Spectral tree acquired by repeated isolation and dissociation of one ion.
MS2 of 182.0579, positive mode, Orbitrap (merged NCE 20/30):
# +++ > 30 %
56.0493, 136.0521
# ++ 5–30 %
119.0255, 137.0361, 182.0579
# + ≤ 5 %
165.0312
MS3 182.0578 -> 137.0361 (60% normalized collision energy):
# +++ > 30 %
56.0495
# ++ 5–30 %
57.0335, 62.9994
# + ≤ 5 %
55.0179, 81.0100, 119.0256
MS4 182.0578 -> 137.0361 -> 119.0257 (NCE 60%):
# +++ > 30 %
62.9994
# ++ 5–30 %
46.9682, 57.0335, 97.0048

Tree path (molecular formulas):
C5H13NO4P+ -(CH3NO)-> C4H10O3P+ -(H2O)-> C4H8O2P+
1. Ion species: [M+H]+
2. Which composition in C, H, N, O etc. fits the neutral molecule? C5H12NO4P
3. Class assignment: Organic acids and derivatives > Carboxylic acids and derivatives > Amino acids, peptides, and analogues
4. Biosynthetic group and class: Amino acids and Peptides > Small peptides > Aminoacids
5. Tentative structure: C(CP(C)(=O)O)C(N)C(=O)O
6. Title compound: Phosphinothricin
7. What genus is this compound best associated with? Streptomyces
